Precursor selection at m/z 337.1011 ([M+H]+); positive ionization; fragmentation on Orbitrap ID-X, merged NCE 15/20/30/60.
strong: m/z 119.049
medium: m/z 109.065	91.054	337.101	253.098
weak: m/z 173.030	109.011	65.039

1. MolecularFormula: C19H16N2O2S
2. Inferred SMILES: Cc1cccc(C(=O)N2N=C(c3ccco3)CC2c2cccs2)c1
